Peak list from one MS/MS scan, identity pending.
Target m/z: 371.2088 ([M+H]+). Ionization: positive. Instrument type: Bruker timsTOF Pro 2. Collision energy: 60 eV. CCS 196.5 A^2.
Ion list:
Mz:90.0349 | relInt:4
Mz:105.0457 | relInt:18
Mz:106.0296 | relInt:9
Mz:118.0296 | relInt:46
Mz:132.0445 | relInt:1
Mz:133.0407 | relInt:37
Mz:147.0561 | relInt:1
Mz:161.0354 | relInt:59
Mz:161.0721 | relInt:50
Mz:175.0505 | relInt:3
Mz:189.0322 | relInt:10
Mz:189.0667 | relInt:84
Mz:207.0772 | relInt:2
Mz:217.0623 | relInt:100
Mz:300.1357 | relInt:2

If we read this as [M+H]+, the neutral should be 371.2088 - 1.0073 = 370.2015 Da.
Only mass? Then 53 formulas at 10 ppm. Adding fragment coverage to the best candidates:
C13H26N10OS +0.9 ppm, 100%
C20H26N4O3 +2.8 ppm, 100%
C15H27ClN8O +5.1 ppm, 98%
C14H27N8O2P +5.6 ppm, 98%
Tie-break: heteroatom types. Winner C20H26N4O3 (+2.8 ppm, RDBE 10); runner-up C13H26N10OS needs more element kinds.
Main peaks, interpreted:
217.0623 C11H9N2O3+, loss of C9H18N2
189.0667 C10H9N2O2+, loss of C10H18N2O
161.0721 C9H9N2O+, loss of C11H18N2O2
161.0354 C8H5N2O2+, loss of C12H22N2O
133.0407 C7H5N2O+, loss of C13H22N2O2
106.0296 C6H4NO+, loss of C14H23N3O2
105.0457 C6H5N2+, loss of C14H22N2O3
Observed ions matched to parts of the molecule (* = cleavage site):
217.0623 *C(=O)c1ccc2c(=O)n(CC)c(=O)[nH]c2c1
189.0667 *c1ccc2c(=O)n(CC)c(=O)[nH]c2c1
161.0354 *c1ccc2c(=O)n(*)c(=O)[nH]c2c1
Compound: CCn1c(=O)[nH]c2cc(C(=O)N3CCCC(N4CCCC4)C3)ccc2c1=O; Formula: C20H26N4O3
Exact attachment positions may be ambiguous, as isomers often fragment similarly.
